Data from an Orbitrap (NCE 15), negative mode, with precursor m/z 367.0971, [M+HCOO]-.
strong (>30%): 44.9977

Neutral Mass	322.0987
Candidate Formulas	C15H18N2O4S (+0.5 ppm), C10H21F3N2O2S2 (-2.4 ppm), C12H22ClF3O2S (+2.4 ppm), C9H21Cl2FN4O3 (+4.4 ppm); 38 CHNOPSFCl formulas within 5 ppm
Formula	C15H18N2O4S
Smiles	CNC(=O)C1CCCN(S(=O)(=O)c2cccc3ccoc23)C1
